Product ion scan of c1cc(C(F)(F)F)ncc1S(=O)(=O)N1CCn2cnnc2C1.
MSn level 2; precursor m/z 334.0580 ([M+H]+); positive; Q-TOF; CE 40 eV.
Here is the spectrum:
70.041 <4>
82.041 <4>
83.048 <5>
96.056 <29>
97.064 <73>
109.051 <5>
123.067 <100>
124.074 <33>
253.026 <3>
334.059 <15>
